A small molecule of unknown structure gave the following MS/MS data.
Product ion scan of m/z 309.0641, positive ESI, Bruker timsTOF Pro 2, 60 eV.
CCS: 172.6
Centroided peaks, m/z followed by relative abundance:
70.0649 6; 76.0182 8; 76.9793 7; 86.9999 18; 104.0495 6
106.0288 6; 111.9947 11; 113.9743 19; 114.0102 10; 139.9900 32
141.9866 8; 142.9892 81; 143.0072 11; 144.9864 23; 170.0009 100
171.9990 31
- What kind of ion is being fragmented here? [M+H]+
- Empirical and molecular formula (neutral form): C14H13ClN2O4
- Any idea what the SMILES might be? Cc1noc(C)c1CC(=O)Nc1cc2c(cc1Cl)OCO2
